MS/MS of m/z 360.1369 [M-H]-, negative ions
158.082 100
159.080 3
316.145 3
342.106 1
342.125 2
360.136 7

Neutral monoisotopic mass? 361.1438
Formula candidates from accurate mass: C11H20FN9O2S (-0.8 ppm), C18H20FN3O4 (+1.1 ppm), C19H21F2N3S (+4.8 ppm); 79 CHNOPSFCl formulas within 10 ppm
Molecular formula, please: C18H20FN3O4
Fragmentation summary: 158.082 C7H12NO3-
Name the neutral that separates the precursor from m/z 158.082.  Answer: C11H7FN2O
SMILES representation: O=C(O)CN(C(=O)Cc1ccn(-c2ccc(F)cc2)n1)C1CCOCC1
Instrument: Bruker timsTOF Pro 2
Collision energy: 20 eV
Collision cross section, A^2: 199.8
